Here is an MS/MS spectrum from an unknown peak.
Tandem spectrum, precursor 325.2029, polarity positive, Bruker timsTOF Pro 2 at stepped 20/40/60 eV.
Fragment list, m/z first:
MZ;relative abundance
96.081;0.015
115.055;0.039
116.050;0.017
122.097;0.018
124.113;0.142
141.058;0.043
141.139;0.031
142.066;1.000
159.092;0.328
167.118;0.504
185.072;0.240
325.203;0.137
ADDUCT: [M+H]+
FORMULA: C19H24N4O
GROUPS: tertiary amine, urea, benzene ring, pyridine, piperidine
SMILES: O=C(NCc1cccc2cccnc12)NC1CCN(C2CC2)CC1
